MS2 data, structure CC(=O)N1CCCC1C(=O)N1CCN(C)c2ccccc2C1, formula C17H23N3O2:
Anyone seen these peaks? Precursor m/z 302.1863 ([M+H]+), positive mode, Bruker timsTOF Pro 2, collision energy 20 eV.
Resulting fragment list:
[302.1864,100] "C17H24N3O2+"|[140.0713,83] "C7H10NO2+"|[112.0764,80] "C6H10NO+"|[163.1237,16] "C10H15N2+"|[183.1137,13] "C9H15N2O2+"|[146.0972,9] "C10H12N+"|[70.0659,5] "C4H8N+"|[260.1758,2] "C15H22N3O+"
CCS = 165.7
